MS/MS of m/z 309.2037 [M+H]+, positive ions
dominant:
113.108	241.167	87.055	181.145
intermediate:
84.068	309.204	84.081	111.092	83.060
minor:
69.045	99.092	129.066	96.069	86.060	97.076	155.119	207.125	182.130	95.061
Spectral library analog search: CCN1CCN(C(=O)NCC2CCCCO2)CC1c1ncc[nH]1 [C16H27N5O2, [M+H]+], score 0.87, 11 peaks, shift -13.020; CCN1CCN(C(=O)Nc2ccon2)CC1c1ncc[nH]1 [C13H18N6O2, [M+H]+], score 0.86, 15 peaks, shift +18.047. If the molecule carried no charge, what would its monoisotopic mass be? 308.1961. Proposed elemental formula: C14H24N6O2. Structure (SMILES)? CCN1CCN(C(=O)NCCNC(C)=O)CC1c1ncc[nH]1. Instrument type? Bruker timsTOF Pro 2. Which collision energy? stepped 20/40/60 eV. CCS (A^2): 169.7.
